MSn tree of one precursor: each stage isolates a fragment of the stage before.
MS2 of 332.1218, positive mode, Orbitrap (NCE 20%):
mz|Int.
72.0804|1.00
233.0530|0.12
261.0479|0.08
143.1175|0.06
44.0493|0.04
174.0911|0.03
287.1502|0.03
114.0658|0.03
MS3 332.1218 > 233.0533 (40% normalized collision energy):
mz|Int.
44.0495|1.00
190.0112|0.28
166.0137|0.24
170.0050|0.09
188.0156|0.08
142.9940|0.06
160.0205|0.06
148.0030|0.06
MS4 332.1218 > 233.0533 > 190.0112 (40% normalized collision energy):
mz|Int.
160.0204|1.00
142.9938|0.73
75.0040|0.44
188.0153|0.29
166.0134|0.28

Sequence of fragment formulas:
C14H17F3N3O3+ -(C5H9NO)-> C9H8F3N2O2+ -(C2H5N)-> C7H3F3NO2+
1. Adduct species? [M+H]+
2. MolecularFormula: C14H16F3N3O3
3. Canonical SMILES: CC(NC(=O)c1c[nH]c(=O)c(C(F)(F)F)c1)C(=O)N1CCCC1
4. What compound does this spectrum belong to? 6-oxo-N-[(2S)-1-oxo-1-(pyrrolidin-1-yl)propan-2-yl]-5-(trifluoromethyl)-1,6-dihydropyridine-3-carboxamide
